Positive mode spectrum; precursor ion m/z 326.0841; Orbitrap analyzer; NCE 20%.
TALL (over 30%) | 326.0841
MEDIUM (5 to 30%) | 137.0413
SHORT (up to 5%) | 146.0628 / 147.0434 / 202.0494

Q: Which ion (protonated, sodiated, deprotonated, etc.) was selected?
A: [M+H]+
Q: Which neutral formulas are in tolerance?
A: C10H16F5NO3S (-0.9 ppm), C18H15NO3S (-1.4 ppm), C18H13ClFN3 (-4.2 ppm); 33 CHNOPSFCl formulas within 5 ppm
Q: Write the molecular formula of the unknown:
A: C18H15NO3S
Q: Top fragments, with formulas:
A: 137.0413 C8H9S+
Q: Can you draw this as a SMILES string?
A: O=C(c1cc(=O)c2ccccc2o1)N1CCC(c2cccs2)C1
